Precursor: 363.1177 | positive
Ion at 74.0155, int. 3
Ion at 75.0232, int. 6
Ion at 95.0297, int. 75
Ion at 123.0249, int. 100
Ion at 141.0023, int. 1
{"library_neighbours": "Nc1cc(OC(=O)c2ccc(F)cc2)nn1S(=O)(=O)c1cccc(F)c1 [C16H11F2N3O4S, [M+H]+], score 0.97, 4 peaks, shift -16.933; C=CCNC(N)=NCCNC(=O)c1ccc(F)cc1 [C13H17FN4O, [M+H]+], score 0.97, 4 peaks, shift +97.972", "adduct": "[M+H]+", "neutral_mass": "362.1100", "formula": "C18H19FN2O3S", "smiles": "Cc1cc(NC(=O)c2cccc(F)c2)sc1C(=O)NCC1CCOC1", "name": "5-(3-fluorobenzamido)-3-methyl-N-[(oxolan-3-yl)methyl]thiophene-2-carboxamide", "instrument": "Bruker timsTOF Pro 2", "collision_energy": "60 eV", "ccs": "189.4"}
